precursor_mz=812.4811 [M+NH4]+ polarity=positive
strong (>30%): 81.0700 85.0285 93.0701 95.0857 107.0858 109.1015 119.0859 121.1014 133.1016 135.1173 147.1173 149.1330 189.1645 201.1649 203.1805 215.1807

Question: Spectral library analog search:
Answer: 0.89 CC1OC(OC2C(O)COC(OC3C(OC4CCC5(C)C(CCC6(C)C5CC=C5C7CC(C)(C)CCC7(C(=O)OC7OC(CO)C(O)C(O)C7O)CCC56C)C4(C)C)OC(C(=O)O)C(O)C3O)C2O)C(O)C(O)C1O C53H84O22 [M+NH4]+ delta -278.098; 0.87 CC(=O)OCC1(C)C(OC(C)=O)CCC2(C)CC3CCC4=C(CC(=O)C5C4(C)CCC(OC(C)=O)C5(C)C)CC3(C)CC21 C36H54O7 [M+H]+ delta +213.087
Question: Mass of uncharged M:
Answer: 794.4453
Question: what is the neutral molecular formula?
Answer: C42H66O14
Question: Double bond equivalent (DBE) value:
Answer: 10
Question: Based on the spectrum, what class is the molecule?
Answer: Lipids and lipid-like molecules / Prenol lipids
Question: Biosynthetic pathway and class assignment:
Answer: Terpenoids; Triterpenoids
Question: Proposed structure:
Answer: CC1(C)CCC2(C(=O)O)CCC3(C)C(=CCC4C5(C)CCC(OC6OC(C(=O)O)C(O)C(O)C6OC6OC(CO)C(O)C(O)C6O)C(C)(C)C5CCC43C)C2C1
Question: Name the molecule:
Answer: Zingibroside R1
Question: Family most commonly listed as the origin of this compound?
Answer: Araliaceae
Question: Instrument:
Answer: Orbitrap ID-X
Question: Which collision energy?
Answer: NCE 60
